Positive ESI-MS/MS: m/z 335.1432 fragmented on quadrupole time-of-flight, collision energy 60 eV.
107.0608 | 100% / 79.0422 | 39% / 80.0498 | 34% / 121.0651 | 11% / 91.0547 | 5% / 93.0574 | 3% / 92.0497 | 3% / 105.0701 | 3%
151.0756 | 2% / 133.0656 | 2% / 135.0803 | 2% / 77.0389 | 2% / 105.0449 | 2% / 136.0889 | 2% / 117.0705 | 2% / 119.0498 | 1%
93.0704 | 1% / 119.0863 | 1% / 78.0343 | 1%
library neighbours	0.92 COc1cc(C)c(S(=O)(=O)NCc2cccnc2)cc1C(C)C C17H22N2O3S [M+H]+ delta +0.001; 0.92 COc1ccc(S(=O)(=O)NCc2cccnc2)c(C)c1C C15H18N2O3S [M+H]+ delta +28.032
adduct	[M+H]+
formula	C17H22N2O3S
precursor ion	C17H23N2O3S+
groups	sulfonamide, benzene ring, pyridine
smiles	CCOc1c(C)cc(S(=O)(=O)NCc2cccnc2)c(C)c1C
